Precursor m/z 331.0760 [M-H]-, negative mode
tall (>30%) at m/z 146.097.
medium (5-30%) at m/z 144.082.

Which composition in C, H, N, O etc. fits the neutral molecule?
C16H16N2O4S
Write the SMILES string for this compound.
CCc1ccc2c(c1)CCN2S(=O)(=O)c1cc(C(=O)O)ccn1
MS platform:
Bruker timsTOF Pro 2
CE:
40 eV
Collision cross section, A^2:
177.1
